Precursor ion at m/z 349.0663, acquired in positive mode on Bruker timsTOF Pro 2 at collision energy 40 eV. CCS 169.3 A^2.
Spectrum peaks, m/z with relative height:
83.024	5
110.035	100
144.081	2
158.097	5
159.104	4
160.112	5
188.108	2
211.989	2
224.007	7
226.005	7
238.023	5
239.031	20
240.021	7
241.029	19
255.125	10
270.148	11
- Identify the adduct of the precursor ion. [M+H]+
- Empirical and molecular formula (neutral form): C15H17BrN4O
- Structure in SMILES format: CCc1cc(Br)cc2c1N(C(=O)c1ncn(C)n1)CCC2
